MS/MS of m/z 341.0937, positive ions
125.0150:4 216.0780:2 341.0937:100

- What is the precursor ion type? [M+H]+
- Give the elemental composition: C20H17ClO3
- What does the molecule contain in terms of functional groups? benzene ring, aryl chloride
- Proposed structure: c1(OCc2ccccc2Cl)ccc2c3c(c(=O)oc2c1)CCCC3
- Instrument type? Orbitrap ID-X
- Energy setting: NCE 20%
